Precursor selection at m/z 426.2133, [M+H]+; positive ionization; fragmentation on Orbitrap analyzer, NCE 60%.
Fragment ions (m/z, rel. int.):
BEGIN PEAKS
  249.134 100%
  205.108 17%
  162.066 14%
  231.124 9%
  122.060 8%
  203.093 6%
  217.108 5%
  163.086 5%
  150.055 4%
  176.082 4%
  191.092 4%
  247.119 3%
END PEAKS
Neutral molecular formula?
C22H27N5O4
Annotated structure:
CCOc1ccc(NC(=O)Cn2c(N3CCOCC3)nc3cc(C)n(C)c3c2=O)cc1
Exam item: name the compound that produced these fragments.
2-[5,6-DIMETHYL-2-(MORPHOLIN-4-YL)-4-OXO-3H,4H,5H-PYRROLO[3,2-D]PYRIMIDIN-3-YL]-N-(4-ETHOXYPHENYL)ACETAMIDE
